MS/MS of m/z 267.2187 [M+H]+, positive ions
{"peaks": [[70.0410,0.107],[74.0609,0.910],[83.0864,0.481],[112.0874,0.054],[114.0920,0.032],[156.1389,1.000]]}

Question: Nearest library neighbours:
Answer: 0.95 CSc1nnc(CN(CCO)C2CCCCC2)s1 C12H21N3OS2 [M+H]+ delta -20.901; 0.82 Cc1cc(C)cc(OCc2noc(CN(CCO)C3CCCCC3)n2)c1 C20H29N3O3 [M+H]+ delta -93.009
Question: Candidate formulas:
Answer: C11H27FN4O2 (-1.4 ppm), C14H26N4O (+2.9 ppm), C7H23FN10 (+8.7 ppm)
Question: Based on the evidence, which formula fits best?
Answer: C14H26N4O
Question: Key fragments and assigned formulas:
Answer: 156.1389 C9H18NO+, 83.0864 C6H11+, 74.0609 C3H8NO+
Question: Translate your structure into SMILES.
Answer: CC(C)n1ncnc1CN(CCO)C1CCCCC1
Question: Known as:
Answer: 2-[cyclohexyl({[1-(propan-2-yl)-1H-1,2,4-triazol-5-yl]methyl})amino]ethan-1-ol
Question: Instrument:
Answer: Bruker timsTOF Pro 2
Question: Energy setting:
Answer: 40 eV
Question: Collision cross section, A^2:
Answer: 166.1
